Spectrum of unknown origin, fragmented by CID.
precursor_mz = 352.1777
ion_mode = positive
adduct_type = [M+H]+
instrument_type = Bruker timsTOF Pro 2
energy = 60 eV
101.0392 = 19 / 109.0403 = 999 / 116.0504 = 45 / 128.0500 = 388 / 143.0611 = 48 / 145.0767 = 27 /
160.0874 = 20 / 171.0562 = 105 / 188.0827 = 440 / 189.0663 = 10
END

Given [M+H]+, one obtains M = 352.1777 - 1.0073 = 351.1704 Da.
Got 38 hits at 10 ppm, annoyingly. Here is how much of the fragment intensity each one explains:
C16H22FN5O3 -0.7 ppm, 100%
C17H26N3O3P -2.1 ppm, 100%
C19H21N5O2 +2.6 ppm, 100%
C18H26ClN3O2 -2.7 ppm, 95%
C16H25N5O2S -7.0 ppm, 100%
Fragment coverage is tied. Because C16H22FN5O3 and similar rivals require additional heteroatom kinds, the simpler C19H21N5O2 is chosen (+2.6 ppm; RDBE 12).
Here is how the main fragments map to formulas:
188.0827 C10H10N3O+, loss of C9H12N2O
171.0562 C10H7N2O+, loss of C9H15N3O
143.0611 C9H7N2+, loss of C10H15N3O2
128.0500 C9H6N+, loss of C10H16N4O2
109.0403 C5H5N2O+, loss of C14H17N3O
We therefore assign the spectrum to Cc1cc(C(=O)Nc2cc(C(N)=O)c3ccccc3n2)nn1C(C)(C)C, a compound of formula C19H21N5O2.
